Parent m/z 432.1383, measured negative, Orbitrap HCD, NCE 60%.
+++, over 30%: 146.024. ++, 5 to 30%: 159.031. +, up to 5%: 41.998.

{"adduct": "[M-H]-", "candidate_formulas": "C24H23N3O3S (-1.0 ppm), C9H24F5N9OS2 (-2.2 ppm), C13H20FN9O7 (-3.2 ppm), C16H21F6N3O4 (+4.5 ppm); 100 CHNOPSFCl formulas within 5 ppm", "formula": "C24H23N3O3S", "smiles": "Cc1ccc(-c2nc(NC(=O)C(C(C)C)N3C(=O)c4ccccc4C3=O)sc2C)cc1", "name": "2-(1,3-dioxo-1,3-dihydro-2H-isoindol-2-yl)-3-methyl-N-[5-methyl-4-(4-methylphenyl)-1,3-thiazol-2-yl]butanamide"}
